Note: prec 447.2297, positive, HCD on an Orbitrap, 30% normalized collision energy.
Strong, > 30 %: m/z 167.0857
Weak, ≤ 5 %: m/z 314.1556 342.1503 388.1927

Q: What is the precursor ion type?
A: [M+H]+
Q: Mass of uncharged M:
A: 446.2206
Q: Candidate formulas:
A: C19H41Cl2N2O3P (-1.7 ppm), C14H29F3N8O5 (+2.5 ppm), C16H35FN4O7S (+3.1 ppm), C27H30N2O4 (+4.2 ppm); 69 CHNOPSFCl formulas within 5 ppm
Q: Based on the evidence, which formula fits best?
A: C27H30N2O4
Q: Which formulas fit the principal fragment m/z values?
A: 388.1927 C25H26NO3+, 342.1503 C23H20NO2+, 314.1556 C22H20NO+, 167.0857 C13H11+
Q: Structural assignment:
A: CCOC(=O)C12CCCC=C1N(Cc1ccc(-c3ccccc3)cc1)C(=O)C2CC(=O)NC
Q: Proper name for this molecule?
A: Fumarate hydratase-IN-1
